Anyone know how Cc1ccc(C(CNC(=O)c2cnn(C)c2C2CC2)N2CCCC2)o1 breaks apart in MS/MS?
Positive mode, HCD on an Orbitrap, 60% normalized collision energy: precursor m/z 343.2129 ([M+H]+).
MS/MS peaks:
80.049,0.07|94.065,0.11|105.044,0.03|106.052,0.03|121.076,1.00
149.071,0.30
